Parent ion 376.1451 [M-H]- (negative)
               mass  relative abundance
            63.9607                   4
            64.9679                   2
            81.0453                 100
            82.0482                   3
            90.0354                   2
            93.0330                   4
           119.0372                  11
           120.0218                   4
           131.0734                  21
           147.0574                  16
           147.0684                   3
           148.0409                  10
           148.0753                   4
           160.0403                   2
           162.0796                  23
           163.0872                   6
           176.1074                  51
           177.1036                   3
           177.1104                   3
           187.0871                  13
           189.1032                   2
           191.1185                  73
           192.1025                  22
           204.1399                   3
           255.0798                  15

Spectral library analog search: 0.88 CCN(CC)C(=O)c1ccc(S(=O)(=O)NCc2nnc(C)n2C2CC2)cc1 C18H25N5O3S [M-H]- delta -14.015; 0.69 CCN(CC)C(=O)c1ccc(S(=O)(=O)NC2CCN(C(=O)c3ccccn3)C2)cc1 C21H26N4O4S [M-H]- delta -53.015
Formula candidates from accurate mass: C17H23N5O3S (+0.6 ppm), C13H26ClF2N3O5 (-1.4 ppm), C11H29Cl2N7OS (-2.0 ppm); 93 CHNOPSFCl formulas within 10 ppm
Molecular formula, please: C17H23N5O3S
Total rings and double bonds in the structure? 9
Structure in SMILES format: O=C(c1ccc(S(=O)(=O)NCc2nncn2C2CC2)cc1)N(CC)CC
Instrument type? Bruker timsTOF Pro 2
Which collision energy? 60 eV
Collision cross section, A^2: 205.6
